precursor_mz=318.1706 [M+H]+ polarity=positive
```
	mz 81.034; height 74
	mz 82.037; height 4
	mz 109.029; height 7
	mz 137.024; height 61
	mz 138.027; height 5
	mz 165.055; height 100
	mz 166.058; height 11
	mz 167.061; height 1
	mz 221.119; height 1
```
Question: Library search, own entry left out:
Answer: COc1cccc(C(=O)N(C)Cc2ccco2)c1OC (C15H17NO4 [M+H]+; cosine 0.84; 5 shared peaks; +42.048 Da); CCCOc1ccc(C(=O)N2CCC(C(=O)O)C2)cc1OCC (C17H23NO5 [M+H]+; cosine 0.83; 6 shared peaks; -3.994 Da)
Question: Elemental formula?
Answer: C18H23NO4
Question: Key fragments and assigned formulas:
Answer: 165.055 C9H9O3+; 109.029 C6H5O2+; 81.034 C5H5O+
Question: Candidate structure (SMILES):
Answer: C(=O)(NCc1ccco1)c1ccc(OCC(C)C)c(OCC)c1
Question: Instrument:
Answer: Bruker timsTOF Pro 2
Question: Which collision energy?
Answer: 40 eV
Question: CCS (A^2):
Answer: 184.0
